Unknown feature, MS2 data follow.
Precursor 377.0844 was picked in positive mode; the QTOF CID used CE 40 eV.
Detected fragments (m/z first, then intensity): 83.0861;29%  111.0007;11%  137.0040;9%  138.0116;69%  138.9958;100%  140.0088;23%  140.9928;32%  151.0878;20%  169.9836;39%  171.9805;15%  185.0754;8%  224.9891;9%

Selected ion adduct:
[M+H]+
Neutral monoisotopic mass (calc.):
376.0761
Precursor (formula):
C17H18ClN4O2S+
Note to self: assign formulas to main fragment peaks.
224.9891 C9H6ClN2OS+, 138.9958 C5H3N2OS+, 111.0007 C4H3N2S+, 83.0861 C6H11+
The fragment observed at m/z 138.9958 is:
C5H3N2OS+
From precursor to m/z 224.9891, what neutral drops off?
C8H12N2O
Deduce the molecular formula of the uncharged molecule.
C17H17ClN4O2S
Rings/DBs:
11
Substructures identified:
thioether, benzene ring, aryl chloride
Predicted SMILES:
Clc1ccc(-c2nc(CSc3nnc(C4CCCCC4)o3)no2)cc1
